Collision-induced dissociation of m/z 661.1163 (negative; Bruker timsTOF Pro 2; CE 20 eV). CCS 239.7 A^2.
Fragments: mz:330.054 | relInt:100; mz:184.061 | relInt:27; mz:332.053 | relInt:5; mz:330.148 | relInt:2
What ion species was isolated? [2M-H]-
Based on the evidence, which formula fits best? C14H15ClFNO5
What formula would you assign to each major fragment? 184.061 C8H10NO4-
Substructure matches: carboxylic acid, amide, benzene ring, morpholine, aryl fluoride, aryl chloride
Predicted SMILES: O=C(O)C1CN(C(=O)CCOc2ccc(F)cc2Cl)CCO1
Compound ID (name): 4-[3-(2-chloro-4-fluorophenoxy)propanoyl]morpholine-2-carboxylic acid
